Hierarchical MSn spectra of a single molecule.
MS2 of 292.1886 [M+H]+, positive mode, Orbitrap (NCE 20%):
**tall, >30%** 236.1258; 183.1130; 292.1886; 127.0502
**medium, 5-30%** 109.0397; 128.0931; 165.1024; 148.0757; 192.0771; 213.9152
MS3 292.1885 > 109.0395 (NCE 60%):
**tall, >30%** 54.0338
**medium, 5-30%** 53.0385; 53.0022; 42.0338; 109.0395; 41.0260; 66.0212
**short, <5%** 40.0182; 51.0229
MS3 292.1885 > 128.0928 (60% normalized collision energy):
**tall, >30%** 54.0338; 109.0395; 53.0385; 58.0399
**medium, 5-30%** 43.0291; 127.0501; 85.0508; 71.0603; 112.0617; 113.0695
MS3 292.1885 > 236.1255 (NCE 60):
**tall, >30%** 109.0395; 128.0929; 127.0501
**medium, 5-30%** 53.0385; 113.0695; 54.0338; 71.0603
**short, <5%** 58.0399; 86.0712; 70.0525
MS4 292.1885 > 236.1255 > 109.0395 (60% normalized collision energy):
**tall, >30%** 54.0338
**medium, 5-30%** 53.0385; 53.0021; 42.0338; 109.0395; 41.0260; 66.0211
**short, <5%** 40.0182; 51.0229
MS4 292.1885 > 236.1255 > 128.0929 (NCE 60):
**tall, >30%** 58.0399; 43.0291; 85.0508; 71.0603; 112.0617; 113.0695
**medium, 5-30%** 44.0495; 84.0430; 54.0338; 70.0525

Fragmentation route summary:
C13H22N7O+ -(C8H17N5)-> C5H5N2O+
C13H22N7O+ -(C9H12N2O)-> C4H10N5+
C13H22N7O+ -(C4H8)-> C9H14N7O+ -(C4H9N5)-> C5H5N2O+
C13H22N7O+ -(C4H8)-> C9H14N7O+ -(C5H4N2O)-> C4H10N5+
Formula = C13H21N7O
Smiles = Cc1cc(C(=O)Nc2nc(N(C)C)n[nH]2)nn1C(C)(C)C
Name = 1-tert-butyl-N-[3-(dimethylamino)-1H-1,2,4-triazol-5-yl]-5-methyl-1H-pyrazole-3-carboxamide
